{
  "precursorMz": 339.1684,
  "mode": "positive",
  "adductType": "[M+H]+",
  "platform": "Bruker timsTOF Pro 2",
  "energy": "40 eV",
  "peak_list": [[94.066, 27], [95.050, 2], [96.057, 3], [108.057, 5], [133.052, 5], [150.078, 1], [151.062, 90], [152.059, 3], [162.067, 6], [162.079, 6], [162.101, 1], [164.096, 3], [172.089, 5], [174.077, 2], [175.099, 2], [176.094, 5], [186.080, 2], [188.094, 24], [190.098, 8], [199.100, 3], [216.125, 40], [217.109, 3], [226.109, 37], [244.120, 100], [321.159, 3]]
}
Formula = C16H18N8O
Groups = amide; aniline nitrogen; piperidine; pyrazole; pyrimidine
Name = 1-{1-methyl-1H-pyrazolo[3,4-d]pyrimidin-4-yl}-N-(pyrazin-2-yl)piperidine-3-carboxamide
Smiles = Cn1ncc2c(N3CCCC(C(=O)Nc4cnccn4)C3)ncnc21
